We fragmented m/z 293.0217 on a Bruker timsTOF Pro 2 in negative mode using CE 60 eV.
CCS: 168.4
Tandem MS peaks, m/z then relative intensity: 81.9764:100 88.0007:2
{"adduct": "[M-H]-", "candidate_formulas": "C10H9F3N2O3S (+1.3 ppm), C16H10N2S2 (+1.5 ppm), C9H8F2N2O7 (-3.3 ppm); 71 CHNOPSFCl formulas within 10 ppm", "formula": "C10H9F3N2O3S", "smiles": "FC(F)(F)c1csc(CNC(=O)C2CC2C(=O)O)n1"}
